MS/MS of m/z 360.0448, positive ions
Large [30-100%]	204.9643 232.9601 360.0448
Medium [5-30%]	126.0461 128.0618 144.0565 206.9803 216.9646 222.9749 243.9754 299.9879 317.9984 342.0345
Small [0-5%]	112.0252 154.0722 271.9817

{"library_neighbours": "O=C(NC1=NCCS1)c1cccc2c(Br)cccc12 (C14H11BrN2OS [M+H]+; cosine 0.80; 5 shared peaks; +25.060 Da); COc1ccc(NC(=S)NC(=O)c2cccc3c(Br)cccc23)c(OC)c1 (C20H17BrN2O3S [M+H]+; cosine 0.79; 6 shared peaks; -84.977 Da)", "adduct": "[M+H]+", "formula": "C15H14BrN5O", "smiles": "CCCn1nnc(NC(=O)c2cccc3c(Br)cccc23)n1", "name": "5-bromo-N-(2-propyl-2H-tetraazol-5-yl)-1-naphthamide", "instrument": "Orbitrap ID-X", "collision_energy": "NCE 20/30/60 merged"}
